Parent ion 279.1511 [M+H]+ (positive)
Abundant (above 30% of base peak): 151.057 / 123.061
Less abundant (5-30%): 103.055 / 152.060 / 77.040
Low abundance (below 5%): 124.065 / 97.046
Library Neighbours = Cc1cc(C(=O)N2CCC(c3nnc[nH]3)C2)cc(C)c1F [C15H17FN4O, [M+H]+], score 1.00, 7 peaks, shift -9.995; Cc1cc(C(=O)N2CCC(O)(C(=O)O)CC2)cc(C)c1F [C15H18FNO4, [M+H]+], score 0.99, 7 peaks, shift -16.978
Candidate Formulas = C17H23ClO (+0.3 ppm), C16H23O2P (+0.9 ppm), C15H19FN2O2 (+2.8 ppm), C14H24ClFO2 (-3.8 ppm), C12H23FN2O2S (-9.4 ppm); 14 CHNOPSFCl formulas within 10 ppm
Formula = C15H19FN2O2
Smiles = Cc1cc(C(=O)N2CC(C)C(C(N)=O)C2)cc(C)c1F
Name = (3S,4S)-1-(4-fluoro-3,5-dimethylbenzoyl)-4-methylpyrrolidine-3-carboxamide
Instrument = Bruker timsTOF Pro 2
Collision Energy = 40 eV
Ccs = 165.9
